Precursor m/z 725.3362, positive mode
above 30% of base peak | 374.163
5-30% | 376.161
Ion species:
[2M+Na]+
Identify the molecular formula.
C16H25N5O2S
Instrument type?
Bruker timsTOF Pro 2
Which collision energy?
40 eV
Collision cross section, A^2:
262.9
